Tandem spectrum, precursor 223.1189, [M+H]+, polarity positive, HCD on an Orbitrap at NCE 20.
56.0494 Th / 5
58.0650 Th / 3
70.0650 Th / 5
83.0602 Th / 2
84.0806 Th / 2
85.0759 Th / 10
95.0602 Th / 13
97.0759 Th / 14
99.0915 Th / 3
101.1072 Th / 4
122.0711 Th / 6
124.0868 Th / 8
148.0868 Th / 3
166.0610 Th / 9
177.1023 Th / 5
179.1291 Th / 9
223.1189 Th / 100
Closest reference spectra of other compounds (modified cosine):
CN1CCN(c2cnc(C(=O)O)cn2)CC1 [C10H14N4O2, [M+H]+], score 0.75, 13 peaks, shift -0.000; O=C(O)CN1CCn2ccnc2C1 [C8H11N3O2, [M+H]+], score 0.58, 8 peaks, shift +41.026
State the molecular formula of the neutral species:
C10H14N4O2
Major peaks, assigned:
179.1291 C9H15N4+, 166.0610 C7H8N3O2+, 124.0868 C6H10N3+, 97.0759 C5H9N2+, 85.0759 C4H9N2+
Top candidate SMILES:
CN1CCN(c2ccc(C(=O)O)nn2)CC1
What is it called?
6-(4-methylpiperazin-1-yl)pyridazine-3-carboxylic acid
